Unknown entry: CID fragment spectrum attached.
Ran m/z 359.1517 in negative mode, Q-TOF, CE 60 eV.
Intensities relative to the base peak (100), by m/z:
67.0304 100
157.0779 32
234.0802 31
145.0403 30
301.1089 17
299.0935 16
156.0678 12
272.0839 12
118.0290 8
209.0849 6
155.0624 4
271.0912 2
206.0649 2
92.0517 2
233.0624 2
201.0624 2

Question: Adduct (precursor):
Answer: [M-H]-
Question: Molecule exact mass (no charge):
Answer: 360.1586
Question: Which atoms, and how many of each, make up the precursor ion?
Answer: C21H19N4O2-
Question: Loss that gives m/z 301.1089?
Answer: C3H6O
Question: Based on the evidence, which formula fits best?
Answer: C21H20N4O2
Question: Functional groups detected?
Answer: amide; benzene ring; imidazole
Question: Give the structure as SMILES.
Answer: O=C(Nc1ccccc1C(=O)NC1CC1)c1cccc(Cn2ccnc2)c1
